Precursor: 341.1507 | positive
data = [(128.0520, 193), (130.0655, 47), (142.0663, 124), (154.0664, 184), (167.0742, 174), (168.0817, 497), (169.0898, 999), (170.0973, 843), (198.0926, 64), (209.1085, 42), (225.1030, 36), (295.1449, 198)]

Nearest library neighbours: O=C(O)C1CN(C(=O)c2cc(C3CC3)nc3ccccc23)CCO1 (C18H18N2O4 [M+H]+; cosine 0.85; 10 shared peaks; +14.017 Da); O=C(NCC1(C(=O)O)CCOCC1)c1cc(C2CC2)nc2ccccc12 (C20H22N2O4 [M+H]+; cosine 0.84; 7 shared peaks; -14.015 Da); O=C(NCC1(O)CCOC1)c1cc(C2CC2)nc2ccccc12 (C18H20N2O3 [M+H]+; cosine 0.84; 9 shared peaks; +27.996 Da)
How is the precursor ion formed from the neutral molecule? [M+H]+
Molecular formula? C19H20N2O4
Structure, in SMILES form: O=C(c1cc(C2CC2)nc2ccccc12)N1CCCC(O)(C(=O)O)C1
MS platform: Bruker timsTOF Pro 2
Energy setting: 60 eV
